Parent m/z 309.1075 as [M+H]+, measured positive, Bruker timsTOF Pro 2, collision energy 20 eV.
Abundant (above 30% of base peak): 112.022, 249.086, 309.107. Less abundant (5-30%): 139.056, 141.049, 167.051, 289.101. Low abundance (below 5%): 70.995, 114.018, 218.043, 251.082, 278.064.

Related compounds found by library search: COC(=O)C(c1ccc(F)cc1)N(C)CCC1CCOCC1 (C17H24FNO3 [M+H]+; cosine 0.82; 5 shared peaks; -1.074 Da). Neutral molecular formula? C15H17FN2O2S. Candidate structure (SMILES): COC(=O)C(c1ccc(F)cc1)N(C)Cc1csc(C)n1. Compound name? methyl 2-(4-fluorophenyl)-2-{methyl[(2-methyl-1,3-thiazol-4-yl)methyl]amino}acetate.
